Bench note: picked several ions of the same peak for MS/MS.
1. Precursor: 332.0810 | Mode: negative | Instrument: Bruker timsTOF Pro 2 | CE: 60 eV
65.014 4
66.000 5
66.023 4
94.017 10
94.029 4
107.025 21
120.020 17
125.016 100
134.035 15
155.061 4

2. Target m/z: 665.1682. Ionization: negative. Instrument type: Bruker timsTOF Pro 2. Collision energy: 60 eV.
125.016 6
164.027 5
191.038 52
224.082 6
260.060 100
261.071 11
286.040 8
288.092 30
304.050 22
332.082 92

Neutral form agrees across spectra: 333.0883 from 332.0810 as [M-H]-, 333.0877 from 665.1682 as [2M-H]-.
Proposed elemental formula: C16H16ClN3O3. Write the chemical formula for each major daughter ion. from the [2M-H]- precursor, 304.050 C14H11ClN3O3-; 288.092 C15H15ClN3O-; 286.040 C14H9ClN3O2-; 260.060 C13H11ClN3O-; 191.038 C10H8ClN2-. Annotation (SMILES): C1CCC1(NC(=O)c1cnn(Cc2ccccc2Cl)c1)C(=O)O.
